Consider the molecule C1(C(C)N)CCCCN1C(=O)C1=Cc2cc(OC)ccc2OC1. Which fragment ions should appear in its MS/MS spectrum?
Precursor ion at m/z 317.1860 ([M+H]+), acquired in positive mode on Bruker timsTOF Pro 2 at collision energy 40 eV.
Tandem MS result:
m/z 95.086; 6 / 112.113; 12 / 118.042; 6 / 145.065; 7 / 146.037; 8 / 161.060; 100 / 189.055; 72 / 300.160; 6.
